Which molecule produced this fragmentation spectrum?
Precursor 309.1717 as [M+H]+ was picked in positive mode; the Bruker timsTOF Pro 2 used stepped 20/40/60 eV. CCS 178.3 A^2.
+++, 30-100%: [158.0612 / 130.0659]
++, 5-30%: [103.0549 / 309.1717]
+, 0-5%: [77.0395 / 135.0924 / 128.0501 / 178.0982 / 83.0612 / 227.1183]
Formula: C18H20N4O
Smiles: Cn1nccc1C1CCCN1C(=O)c1cccc2c1ccn2C
